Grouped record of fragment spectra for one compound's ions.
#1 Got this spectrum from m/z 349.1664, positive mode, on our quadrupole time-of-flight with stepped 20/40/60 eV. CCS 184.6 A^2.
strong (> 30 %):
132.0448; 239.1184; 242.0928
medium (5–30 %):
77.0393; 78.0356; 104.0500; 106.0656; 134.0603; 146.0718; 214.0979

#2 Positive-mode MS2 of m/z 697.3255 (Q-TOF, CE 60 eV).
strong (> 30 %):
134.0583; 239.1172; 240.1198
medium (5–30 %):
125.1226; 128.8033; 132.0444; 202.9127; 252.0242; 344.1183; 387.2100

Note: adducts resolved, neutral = 348.1591 from 349.1664 as [M+H]+; 348.1591 from 697.3255 as [2M+H]+.
Question: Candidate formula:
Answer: C20H20N4O2
Question: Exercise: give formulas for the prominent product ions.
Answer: from the [M+H]+ precursor, 242.0928 C13H12N3O2+, 239.1184 C15H15N2O+, 134.0603 C8H8NO+, 132.0448 C8H6NO+, 104.0500 C7H6N+
Question: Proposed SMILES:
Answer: CN(C(=O)c1cccc(NCc2noc(C3CC3)n2)c1)c1ccccc1
